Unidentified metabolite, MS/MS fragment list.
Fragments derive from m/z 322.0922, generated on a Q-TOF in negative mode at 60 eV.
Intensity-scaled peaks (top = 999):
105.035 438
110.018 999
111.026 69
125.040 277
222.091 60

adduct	[M-H]-
formula	C16H18FNO3S
groups	methoxy; aniline nitrogen; sulfonamide; benzene ring; aryl fluoride
smiles	COc1ccc(S(=O)(=O)Nc2c(C)cc(C)cc2C)c(F)c1
